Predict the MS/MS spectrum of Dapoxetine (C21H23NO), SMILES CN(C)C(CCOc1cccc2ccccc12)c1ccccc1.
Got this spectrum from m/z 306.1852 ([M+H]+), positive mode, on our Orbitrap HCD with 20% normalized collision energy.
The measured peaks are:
46.0650 21
117.0697 24
157.0646 24
183.0804 59
233.0958 4
261.1269 100
306.1850 7
